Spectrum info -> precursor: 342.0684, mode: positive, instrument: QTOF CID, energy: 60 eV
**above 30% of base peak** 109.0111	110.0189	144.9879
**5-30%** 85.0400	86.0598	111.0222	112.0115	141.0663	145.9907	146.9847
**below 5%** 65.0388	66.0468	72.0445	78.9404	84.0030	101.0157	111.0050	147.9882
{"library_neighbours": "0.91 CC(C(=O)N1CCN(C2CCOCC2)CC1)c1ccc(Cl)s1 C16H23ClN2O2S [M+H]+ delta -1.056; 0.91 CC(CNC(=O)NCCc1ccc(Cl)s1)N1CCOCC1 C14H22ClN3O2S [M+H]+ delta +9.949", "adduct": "[M+H]+", "neutral_mass": "341.0601", "candidate_formulas": "C14H16ClN3O3S (+3.0 ppm), C20H8FN3O2 (+3.1 ppm), C20H11N3OS (-3.4 ppm), C10H20ClF3NO2PS (+5.4 ppm), C11H17ClF5NOS (-8.3 ppm); 104 CHNOPSFCl formulas within 10 ppm", "formula": "C14H16ClN3O3S", "fragments": "144.9879 C6H6ClS+, 141.0663 C6H9N2O2+, 110.0189 C6H6S+, 109.0111 C6H5S+, 86.0598 C4H8NO+, 85.0400 C3H5N2O+, 84.0030 C4H4S+", "smiles": "Cc1nnc(C2CN(C(=O)C(C)c3ccc(Cl)s3)CCO2)o1"}
